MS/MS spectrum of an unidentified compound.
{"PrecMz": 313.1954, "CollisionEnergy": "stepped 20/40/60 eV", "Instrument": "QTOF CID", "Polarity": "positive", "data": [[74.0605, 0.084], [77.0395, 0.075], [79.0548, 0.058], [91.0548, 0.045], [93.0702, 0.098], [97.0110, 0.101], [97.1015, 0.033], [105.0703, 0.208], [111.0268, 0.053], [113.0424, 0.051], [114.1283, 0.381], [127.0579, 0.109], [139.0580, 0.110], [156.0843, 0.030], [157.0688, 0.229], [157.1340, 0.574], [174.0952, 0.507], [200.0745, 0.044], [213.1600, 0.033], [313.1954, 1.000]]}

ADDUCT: [M+H]+
FORMULA: C16H28N2O2S
SMILES: C1SCCC12CC(NC(=O)NCC1(CCC)CC1)CCO2
